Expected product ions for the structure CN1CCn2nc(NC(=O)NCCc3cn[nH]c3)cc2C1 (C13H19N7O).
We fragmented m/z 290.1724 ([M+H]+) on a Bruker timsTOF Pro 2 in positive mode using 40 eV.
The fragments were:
mz	I	annotation
68.0495	5	C4H6N+
70.0657	4	C4H8N+
95.0608	100	C5H7N2+
96.0597	14
110.0714	11	C5H8N3+
112.0874	8	C5H10N3+
122.0355	42	C5H4N3O+
136.0509	18	C6H6N3O+
148.0516	3	C7H6N3O+
153.1140	16	C7H13N4+
179.0934	59	C8H11N4O+
Ion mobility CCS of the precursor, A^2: 170.5
